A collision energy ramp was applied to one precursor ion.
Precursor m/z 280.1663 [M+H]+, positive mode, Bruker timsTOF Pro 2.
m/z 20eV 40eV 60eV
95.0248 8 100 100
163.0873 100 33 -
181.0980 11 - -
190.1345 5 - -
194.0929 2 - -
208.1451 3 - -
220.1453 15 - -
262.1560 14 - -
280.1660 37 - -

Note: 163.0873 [C9H11N2O+] is the top peak at low CE, replaced by 95.0248 [C4H3N2O+] once the energy is high.
formula: C14H21N3O3
smiles: CCN(CCC(=O)O)C(=O)c1ccn(C2CCCC2)n1
